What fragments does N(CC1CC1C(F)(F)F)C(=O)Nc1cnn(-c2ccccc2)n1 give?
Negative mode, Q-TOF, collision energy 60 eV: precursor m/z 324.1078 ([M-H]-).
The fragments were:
5-30%: 117.0459; 104.0510; 102.0353; 158.0377; 91.0420
>30%: 132.0571; 131.0497; 77.0393
CCS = 176.7
